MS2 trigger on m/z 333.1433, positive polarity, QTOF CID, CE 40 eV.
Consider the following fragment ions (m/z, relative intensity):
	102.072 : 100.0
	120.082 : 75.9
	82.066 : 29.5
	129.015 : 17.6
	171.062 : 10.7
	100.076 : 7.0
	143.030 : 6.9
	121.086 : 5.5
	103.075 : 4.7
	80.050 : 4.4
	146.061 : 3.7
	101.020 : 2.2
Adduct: [M+H]+
Neutral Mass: 332.1348
Precursor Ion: C15H20F3N2O3+
Fragments: 171.062 C9H9F2O+; 146.061 C6H9FNO2+; 143.030 C7H5F2O+; 129.015 C6H3F2O+; 120.082 C5H11FNO+; 102.072 C5H9FN+; 100.076 C5H10NO+; 82.066 C5H8N+
Formula: C15H19F3N2O3
Rdbe: 6
Groups: alcohol, urea, benzene ring, pyrrolidine, aryl fluoride
Smiles: CC(COc1ccc(F)cc1F)NC(=O)N1CC(F)CC1CO
